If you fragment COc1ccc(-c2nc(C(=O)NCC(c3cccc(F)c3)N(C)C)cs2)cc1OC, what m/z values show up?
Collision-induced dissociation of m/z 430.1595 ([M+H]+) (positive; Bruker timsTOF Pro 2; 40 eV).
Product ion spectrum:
faint [0-5%]: 266.0482, 367.0919. moderate [5-30%]: 220.0431, 169.0325, 176.0713, 250.0355. intense [30-100%]: 248.0381.
